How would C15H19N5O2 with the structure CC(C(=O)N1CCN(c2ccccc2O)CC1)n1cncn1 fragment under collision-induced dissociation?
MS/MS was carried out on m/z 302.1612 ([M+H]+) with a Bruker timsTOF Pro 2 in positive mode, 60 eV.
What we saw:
abundant [> 30 %]	120.045 / 122.061 / 132.045
less abundant [5–30 %]	77.039 / 136.076 / 95.050 / 93.034 / 106.066 / 148.076 / 84.081 / 119.036 / 134.060 / 176.096 / 91.054 / 104.050 / 146.061
CCS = 166.9
